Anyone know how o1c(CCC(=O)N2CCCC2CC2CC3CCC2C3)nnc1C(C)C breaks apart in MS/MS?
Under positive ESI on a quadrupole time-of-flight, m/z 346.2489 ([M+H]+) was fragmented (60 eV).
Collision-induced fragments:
moz = np.array([72.0447, 79.0544, 81.0701, 82.0291, 93.0701, 95.0860, 97.0401, 97.0764, 100.0398, 113.0713, 125.0350, 167.0821])
int = np.array([62, 38, 29, 35, 29, 40, 28, 32, 100, 66, 33, 78])
assignment = ["C3H6NO+", "C6H7+", "C6H9+", "C4H4NO+", "C7H9+", "C7H11+", "C4H5N2O+", "C5H9N2+", "", "C5H9N2O+", "C5H5N2O2+", "C8H11N2O2+"]
CCS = 194.7
